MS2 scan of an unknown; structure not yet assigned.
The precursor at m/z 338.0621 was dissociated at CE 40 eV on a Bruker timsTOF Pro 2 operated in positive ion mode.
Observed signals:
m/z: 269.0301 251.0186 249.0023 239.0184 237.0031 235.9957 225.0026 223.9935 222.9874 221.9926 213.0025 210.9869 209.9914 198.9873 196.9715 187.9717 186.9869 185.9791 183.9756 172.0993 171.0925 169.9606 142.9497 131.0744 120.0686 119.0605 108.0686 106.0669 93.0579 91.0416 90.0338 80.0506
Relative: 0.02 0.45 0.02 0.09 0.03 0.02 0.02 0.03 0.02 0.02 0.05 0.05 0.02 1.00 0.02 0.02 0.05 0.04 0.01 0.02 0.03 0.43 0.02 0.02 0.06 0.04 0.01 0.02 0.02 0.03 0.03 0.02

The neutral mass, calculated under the [M+H]+ assumption, is 338.0621 - 1.0073 = 337.0548 Da.
The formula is C13H16BrN5O (+3.0 ppm, RDBE 8).
Which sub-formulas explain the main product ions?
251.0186 C11H12BrN2+, loss of C2H5N3O
239.0184 C10H12BrN2+, loss of C3H5N3O
213.0025 C8H10BrN2+, loss of C5H7N3O
210.9869 C8H8BrN2+, loss of C5H9N3O
198.9873 C7H8BrN2+, loss of C6H9N3O
186.9869 C6H8BrN2+, loss of C7H9N3O
169.9606 C6H5BrN+, loss of C7H12N4O
120.0686 C7H8N2+, loss of C6H9BrN3O
119.0605 C7H7N2+, loss of C6H10BrN3O
Bond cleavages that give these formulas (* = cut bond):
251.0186 *CC1(*)CCN(c2ncc(Br)cc2C)C1
239.0184 *C1(*)CCN(c2ncc(Br)cc2C)C1
186.9869 *N(*)c1ncc(Br)cc1C
169.9606 *c1ncc(Br)cc1C
Structure: Cc1cc(Br)cnc1N1CCC(O)(Cn2ccnn2)C1 (C13H16BrN5O).
Remember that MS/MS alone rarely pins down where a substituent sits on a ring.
